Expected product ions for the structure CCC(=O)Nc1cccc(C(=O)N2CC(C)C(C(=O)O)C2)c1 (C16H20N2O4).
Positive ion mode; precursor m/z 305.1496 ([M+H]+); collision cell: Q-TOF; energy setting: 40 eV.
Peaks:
mz_array = [176.071, 148.076, 92.050, 120.081, 133.052, 120.045, 103.054, 93.034, 130.066]
intensity_array = [100, 72, 14, 14, 6, 5, 3, 3, 2]
annotation = ["C10H10NO2+", "C9H10NO+", "C6H6N+", "C8H10N+", "C8H7NO+", "C7H6NO+", "", "C6H5O+", "C9H8N+"]
Collision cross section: 175.2
